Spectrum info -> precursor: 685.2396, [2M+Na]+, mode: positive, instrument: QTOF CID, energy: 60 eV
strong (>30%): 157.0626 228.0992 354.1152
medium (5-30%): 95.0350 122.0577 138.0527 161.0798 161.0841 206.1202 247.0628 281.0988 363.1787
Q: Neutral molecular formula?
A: C18H21NO3S
Q: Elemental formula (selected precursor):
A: C36H42N2NaO6S2+
Q: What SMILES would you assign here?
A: Cc1cccc(OC(C)C(=O)NCCS(=O)c2ccccc2)c1
